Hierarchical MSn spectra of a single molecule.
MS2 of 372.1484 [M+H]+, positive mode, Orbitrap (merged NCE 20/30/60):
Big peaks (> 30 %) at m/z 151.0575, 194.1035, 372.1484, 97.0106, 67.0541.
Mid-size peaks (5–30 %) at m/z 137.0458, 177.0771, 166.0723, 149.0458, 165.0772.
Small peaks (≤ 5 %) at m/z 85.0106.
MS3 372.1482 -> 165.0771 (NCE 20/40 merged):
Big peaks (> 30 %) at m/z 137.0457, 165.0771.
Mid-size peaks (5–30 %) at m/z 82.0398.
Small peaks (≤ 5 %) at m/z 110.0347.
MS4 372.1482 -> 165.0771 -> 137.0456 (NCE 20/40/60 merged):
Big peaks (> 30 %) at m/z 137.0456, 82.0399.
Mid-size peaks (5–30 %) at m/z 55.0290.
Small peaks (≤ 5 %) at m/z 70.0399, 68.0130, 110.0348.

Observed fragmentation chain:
C18H22N5O2S+ -(C11H13NOS)-> C7H9N4O+ -(C2H4)-> C5H5N4O+
Q: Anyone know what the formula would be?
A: C18H21N5O2S
Q: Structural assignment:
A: CCOc1nccn2c(CNC(=O)C3(c4cccs4)CCCC3)nnc12
